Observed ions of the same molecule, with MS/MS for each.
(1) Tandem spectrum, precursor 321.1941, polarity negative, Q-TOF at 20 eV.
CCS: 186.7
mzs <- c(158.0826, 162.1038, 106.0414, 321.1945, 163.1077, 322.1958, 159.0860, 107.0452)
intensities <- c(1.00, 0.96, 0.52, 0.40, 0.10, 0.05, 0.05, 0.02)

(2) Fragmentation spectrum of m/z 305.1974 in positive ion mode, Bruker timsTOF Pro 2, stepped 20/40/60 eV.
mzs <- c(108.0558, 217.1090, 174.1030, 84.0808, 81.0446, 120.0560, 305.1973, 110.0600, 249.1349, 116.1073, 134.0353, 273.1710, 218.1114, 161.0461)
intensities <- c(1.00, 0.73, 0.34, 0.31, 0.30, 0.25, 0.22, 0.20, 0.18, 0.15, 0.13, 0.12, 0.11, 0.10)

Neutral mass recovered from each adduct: 322.2014 from 321.1941 as [M-H]-, 322.2007 from 305.1974 as [M+H-H2O]+.
From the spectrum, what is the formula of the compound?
C16H26N4O3
Fragmentation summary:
from the [M+H-H2O]+ precursor, 217.1090 C11H13N4O+, 174.1030 C10H12N3+, 108.0558 C5H6N3+, 84.0808 C5H10N+, 81.0446 C4H5N2+
Best-matching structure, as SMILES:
COCCC(C)(O)CNC(=O)Nc1cc(C#N)cn1C(C)(C)C
